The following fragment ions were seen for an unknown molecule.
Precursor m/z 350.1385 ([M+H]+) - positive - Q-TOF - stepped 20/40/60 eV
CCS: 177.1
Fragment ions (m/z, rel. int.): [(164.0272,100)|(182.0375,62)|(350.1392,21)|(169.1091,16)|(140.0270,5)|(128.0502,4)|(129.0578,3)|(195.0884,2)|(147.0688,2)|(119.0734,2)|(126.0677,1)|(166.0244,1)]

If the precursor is [M+H]+, then M = 350.1385 - 1.0073 = 349.1312 Da.
Mass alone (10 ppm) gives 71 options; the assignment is C16H20ClN5O2, error +1.9 ppm, RDBE 9.
Fragment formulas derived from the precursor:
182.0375 C9H9ClNO+, loss of C7H12N4O
169.1091 C7H13N4O+, loss of C9H8ClNO
164.0272 C9H7ClN+, loss of C7H14N4O2
140.0270 C7H7ClN+, loss of C9H14N4O2
129.0578 C9H7N+, loss of C7H14ClN4O2
128.0502 C9H6N+, loss of C7H15ClN4O2
What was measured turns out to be CCNc1ccc(Cl)cc1C(=O)N1CCOC(c2nc(C)n[nH]2)C1, i.e. C16H20ClN5O2.
